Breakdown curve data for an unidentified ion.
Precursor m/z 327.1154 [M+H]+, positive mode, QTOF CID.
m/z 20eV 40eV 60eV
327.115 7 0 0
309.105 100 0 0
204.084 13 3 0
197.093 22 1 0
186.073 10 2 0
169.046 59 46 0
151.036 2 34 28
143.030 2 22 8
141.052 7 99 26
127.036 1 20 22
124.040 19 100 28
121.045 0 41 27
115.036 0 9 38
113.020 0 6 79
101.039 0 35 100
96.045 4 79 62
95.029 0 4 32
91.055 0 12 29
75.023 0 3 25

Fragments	309.105 C15H15F2N2O3+, 204.084 C9H12F2NO2+, 186.073 C9H10F2NO+, 169.046 C9H7F2O+, 151.036 C9H5F2+, 143.030 C7H5F2O+, 141.052 C8H7F2+, 127.036 C7H5F2+
Formula	C15H16F2N2O4
Name	N-[3-(3,4-difluorophenoxy)-2-hydroxypropyl]-2-(5-methyl-1,2-oxazol-3-yl)acetamide
Smiles	Cc1cc(CC(=O)NCC(O)COc2ccc(F)c(F)c2)no1
